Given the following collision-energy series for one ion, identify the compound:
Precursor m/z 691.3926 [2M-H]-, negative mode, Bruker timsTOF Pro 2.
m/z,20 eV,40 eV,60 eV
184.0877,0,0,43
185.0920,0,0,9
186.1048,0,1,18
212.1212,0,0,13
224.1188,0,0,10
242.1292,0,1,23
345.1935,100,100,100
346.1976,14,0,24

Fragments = 345.1935 C18H25N4O3-, 242.1292 C14H16N3O-, 212.1212 C13H14N3-, 186.1048 C11H12N3-, 184.0877 C11H10N3-
Formula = C18H26N4O3
Smiles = c1cccc2nc(N3CC(COCC(=O)N(C)C)OC(C)(C)C3)[nH]c12
Name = 2-{[4-(1H-1,3-benzodiazol-2-yl)-6,6-dimethylmorpholin-2-yl]methoxy}-N,N-dimethylacetamide
